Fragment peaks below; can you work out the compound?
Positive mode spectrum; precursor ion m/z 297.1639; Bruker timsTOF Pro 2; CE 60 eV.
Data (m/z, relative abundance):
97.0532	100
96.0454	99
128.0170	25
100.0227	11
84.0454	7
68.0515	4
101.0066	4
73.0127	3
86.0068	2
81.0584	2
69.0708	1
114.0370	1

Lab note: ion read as [M+H]+, so M = 297.1639 - 1.0073 = 296.1566 Da.
22 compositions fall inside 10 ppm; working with C15H24N2O2S (+2.6 ppm; RDBE 5).
Annotated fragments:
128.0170 C5H6NOS+, loss of C10H19NO
101.0066 C4H5OS+, loss of C11H20N2O
100.0227 C4H6NS+, loss of C11H19NO2
97.0532 C5H7NO+, loss of C10H18NOS
96.0454 C5H6NO+, loss of C10H19NOS
84.0454 C4H6NO+, loss of C11H19NOS
73.0127 C3H5S+, loss of C12H20N2O2
68.0515 C4H6N+, loss of C11H19NO2S
Bond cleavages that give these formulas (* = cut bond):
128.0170 *SCc1cc(C)no1
97.0532 *Cc1cc(C)no1
96.0454 *Cc1cc(C)no1
84.0454 *c1cc(C)no1
The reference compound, Cc1cc(CSCC(=O)NC2CCCCCCC2)on1, has the formula C15H24N2O2S.
